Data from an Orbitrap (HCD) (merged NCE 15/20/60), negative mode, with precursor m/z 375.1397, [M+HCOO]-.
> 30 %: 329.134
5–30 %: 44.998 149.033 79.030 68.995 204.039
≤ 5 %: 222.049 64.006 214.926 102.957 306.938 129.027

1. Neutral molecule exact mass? 330.1416
2. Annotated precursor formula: C14H18F3N6O3-
3. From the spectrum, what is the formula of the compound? C13H17F3N6O
4. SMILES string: C(NC(=O)Nc1cn(C)nc1CC)c1cc(C(F)(F)F)nn1C
5. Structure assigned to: 3-(3-ethyl-1-methyl-1H-pyrazol-4-yl)-1-{[1-methyl-3-(trifluoromethyl)-1H-pyrazol-5-yl]methyl}urea
